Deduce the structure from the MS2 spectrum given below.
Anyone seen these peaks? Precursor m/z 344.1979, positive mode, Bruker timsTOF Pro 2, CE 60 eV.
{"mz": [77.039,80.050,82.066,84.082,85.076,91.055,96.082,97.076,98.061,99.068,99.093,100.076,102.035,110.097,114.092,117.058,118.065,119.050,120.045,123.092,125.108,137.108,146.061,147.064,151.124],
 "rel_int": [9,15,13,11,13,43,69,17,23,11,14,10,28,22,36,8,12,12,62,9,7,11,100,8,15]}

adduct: [M+H]+
fragments: 146.061 C9H8NO+; 120.045 C7H6NO+; 96.082 C6H10N+
formula: C19H25N3O3
smiles: O(c1ccccc1C#N)C(C)C(=O)N1CCN(C2CCCC2O)CC1
